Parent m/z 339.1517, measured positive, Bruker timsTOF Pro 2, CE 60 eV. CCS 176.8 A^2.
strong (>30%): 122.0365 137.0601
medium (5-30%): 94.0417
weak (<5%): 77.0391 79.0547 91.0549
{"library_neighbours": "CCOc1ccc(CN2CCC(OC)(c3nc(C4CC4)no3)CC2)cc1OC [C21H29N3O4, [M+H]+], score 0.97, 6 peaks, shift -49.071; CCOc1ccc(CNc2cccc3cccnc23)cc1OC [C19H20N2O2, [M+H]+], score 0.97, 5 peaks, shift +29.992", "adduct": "[M+H]+", "candidate_formulas": "C17H20F2N2O3 (+0.7 ppm), C15H22F4N2S (+1.3 ppm), C20H19FN2O2 (+4.0 ppm), C14H24F2N2O3S (-9.3 ppm); 52 CHNOPSFCl formulas within 10 ppm", "formula": "C17H20F2N2O3", "rdbe": "8", "smiles": "COc1cc(CN(C)C(=O)c2[nH]c(C)cc2C)ccc1OC(F)F"}
